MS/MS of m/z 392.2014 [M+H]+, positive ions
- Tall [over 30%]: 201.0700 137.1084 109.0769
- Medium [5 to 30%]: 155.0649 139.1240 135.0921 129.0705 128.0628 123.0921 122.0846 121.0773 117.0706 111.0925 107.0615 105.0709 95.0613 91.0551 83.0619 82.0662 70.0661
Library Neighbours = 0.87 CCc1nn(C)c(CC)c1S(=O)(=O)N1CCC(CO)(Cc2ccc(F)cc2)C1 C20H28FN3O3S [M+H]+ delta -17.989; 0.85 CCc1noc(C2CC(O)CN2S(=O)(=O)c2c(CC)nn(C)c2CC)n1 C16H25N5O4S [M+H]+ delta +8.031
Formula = C20H29N3O3S
Precursor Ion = C20H30N3O3S+
Smiles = CCc1nn(C)c(CC)c1S(=O)(=O)N1CCC(c2ccccc2)C(CO)C1
Name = [(3R,4R)-1-[(3,5-diethyl-1-methyl-1H-pyrazol-4-yl)sulfonyl]-4-phenylpiperidin-3-yl]methanol
Instrument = Bruker timsTOF Pro 2
Collision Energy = 60 eV
Ccs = 193.1
